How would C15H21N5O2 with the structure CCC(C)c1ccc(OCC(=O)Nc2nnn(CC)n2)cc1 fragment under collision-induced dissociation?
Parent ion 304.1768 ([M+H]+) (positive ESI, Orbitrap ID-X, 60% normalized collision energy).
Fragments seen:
55.0288,340
57.0696,324
79.0539,586
85.0631,292
86.0458,239
91.0539,723
93.0696,118
95.0488,396
98.0458,115
105.0445,136
105.0696,492
107.0489,999
112.0503,201
113.0693,173
114.0772,125
121.0646,218
126.0408,928
151.1117,92
154.0722,89
161.1073,216
